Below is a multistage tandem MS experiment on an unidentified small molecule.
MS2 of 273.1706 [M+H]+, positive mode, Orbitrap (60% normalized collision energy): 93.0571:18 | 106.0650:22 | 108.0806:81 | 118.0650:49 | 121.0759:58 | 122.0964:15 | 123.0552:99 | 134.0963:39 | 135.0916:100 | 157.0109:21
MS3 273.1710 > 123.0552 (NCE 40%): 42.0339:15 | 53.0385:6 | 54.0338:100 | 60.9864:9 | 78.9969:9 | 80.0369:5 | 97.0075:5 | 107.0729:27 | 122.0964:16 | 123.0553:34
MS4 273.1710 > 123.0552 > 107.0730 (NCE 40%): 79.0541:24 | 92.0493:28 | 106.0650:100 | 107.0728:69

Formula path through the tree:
C15H21N4O+ -(C9H14N2)-> C6H7N2O+
1. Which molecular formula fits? C15H20N4O
2. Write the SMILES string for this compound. CCc1cnccc1C(C)NC(=O)c1cc(C)nn1C
3. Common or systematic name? N-[1-(3-ethylpyridin-4-yl)ethyl]-1,3-dimethyl-1H-pyrazole-5-carboxamide
